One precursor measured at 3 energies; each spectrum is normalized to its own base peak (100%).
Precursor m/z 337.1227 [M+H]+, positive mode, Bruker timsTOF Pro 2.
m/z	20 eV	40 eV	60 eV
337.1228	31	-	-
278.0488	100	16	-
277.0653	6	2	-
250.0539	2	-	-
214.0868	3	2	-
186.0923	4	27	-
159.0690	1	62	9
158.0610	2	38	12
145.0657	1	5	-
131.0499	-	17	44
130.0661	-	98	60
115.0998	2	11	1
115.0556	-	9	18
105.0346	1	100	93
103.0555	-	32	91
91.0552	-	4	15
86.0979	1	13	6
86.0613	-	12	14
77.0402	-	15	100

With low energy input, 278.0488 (C13H12NO4S+) is the prominent product ion; with high energy input, 77.0402 (C6H5+) is.
1. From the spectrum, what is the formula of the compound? C16H20N2O4S
2. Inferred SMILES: n1oc(-c2ccccc2)cc1CS(=O)(=O)C(C)C(=O)NCCC
